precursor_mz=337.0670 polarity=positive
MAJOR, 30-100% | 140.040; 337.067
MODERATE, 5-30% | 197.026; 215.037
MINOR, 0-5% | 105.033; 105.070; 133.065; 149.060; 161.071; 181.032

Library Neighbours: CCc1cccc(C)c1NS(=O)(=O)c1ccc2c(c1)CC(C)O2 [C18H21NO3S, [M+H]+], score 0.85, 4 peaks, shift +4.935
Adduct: [M+H]+
Formula: C15H16N2O3S2
Precursor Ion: C15H17N2O3S2+
Smiles: CSc1ccc(NS(=O)(=O)c2cccc3c2OCCC3)nc1
Instrument: Orbitrap ID-X
Collision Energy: 20% (normalized)
